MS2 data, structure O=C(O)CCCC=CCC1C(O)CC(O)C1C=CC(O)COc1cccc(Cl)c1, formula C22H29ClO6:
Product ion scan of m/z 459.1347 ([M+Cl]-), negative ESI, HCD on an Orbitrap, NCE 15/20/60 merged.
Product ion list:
126.995 64 C6H4ClO-
259.133 4 C16H19O3-
295.154 5 C16H23O5-
423.156 100 C22H28ClO6-
